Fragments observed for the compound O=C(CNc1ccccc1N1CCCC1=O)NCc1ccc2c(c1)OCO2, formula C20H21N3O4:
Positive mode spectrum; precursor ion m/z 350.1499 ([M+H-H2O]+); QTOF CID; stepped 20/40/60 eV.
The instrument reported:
abundant [above 30% of base peak]: m/z 135.0446 350.1504
less abundant [5-30%]: m/z 77.0388 159.0923 171.0925 216.1135
low abundance [below 5%]: m/z 199.0869 228.1130
